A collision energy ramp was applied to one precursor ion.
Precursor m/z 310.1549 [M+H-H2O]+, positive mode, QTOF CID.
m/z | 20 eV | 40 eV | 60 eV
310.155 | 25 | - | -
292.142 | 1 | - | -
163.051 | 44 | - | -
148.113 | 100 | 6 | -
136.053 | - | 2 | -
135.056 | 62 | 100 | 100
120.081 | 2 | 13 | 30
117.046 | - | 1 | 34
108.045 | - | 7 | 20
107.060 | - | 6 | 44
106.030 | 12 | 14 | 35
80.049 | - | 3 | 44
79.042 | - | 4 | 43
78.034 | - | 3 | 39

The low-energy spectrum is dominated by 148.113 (C10H14N+), the high-energy spectrum by 135.056 (C7H7N2O+).
1. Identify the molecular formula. C18H21N3O3
2. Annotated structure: Cc1ccccc1CN(C)C(=O)Cn1cnc2c(c1=O)COCC2
3. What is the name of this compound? N-methyl-N-[(2-methylphenyl)methyl]-2-{4-oxo-3H,4H,5H,7H,8H-pyrano[4,3-d]pyrimidin-3-yl}acetamide
